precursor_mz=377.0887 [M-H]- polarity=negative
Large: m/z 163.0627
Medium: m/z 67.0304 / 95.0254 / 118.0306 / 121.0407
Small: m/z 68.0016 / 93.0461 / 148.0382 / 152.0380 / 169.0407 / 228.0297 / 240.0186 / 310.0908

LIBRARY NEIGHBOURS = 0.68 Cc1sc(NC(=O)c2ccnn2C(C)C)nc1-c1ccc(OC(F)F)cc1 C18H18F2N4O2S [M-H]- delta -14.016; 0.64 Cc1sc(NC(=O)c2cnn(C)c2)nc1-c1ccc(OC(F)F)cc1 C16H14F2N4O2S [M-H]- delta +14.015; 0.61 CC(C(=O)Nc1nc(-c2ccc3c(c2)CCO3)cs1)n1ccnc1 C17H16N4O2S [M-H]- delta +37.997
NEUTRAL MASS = 378.0962
FORMULA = C17H16F2N4O2S
GROUPS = amide; benzene ring; imidazole; thiazole
SMILES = Cc1sc(NC(=O)C(C)n2ccnc2)nc1-c1ccc(OC(F)F)cc1
INSTRUMENT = Bruker timsTOF Pro 2
COLLISION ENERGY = 60 eV
CCS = 194.7
